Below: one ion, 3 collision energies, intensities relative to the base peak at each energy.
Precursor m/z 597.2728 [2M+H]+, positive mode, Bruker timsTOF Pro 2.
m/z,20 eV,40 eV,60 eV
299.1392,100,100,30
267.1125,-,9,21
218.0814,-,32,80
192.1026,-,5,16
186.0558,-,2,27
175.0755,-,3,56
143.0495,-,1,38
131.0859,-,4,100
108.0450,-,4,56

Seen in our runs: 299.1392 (C17H19N2O3+) tops the low-energy scan, 131.0859 (C10H11+) tops the high-energy scan.
- Molecular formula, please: C17H18N2O3
- Give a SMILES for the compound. COC(=O)c1cccc2c1CCN(C(=O)c1c[nH]cc1C)C2
